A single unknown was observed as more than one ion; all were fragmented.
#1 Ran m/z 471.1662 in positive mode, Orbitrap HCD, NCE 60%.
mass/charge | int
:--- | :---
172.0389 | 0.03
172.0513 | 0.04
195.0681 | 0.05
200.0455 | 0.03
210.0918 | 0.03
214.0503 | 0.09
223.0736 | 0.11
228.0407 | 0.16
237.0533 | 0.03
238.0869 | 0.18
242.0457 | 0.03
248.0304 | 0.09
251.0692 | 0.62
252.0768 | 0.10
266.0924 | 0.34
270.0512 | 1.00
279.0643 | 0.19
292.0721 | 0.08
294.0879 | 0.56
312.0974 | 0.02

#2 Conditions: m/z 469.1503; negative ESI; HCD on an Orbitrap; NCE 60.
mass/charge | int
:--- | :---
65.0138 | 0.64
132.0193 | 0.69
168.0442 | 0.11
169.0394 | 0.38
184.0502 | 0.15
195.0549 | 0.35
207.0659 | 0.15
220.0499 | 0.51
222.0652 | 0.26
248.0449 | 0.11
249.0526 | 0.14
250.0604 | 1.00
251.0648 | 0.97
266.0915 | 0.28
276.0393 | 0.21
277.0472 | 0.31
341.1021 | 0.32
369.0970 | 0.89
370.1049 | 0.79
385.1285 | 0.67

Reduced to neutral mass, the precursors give 470.1589 from 471.1662 as [M+H]+, 470.1576 from 469.1503 as [M-H]-.
{"formula": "C26H22N4O5", "fragments": "from the [M-H]- precursor, 250.0604 C14H8N3O2-, 220.0499 C13H6N3O-, 195.0549 C12H7N2O-, 169.0394 C10H5N2O-, 65.0138 C3HN2-", "smiles": "COc1ccc(C2CC(c3c(O)cc(C)oc3=O)=Nc3c(C(=O)Nc4ccccc4)cnn32)cc1"}
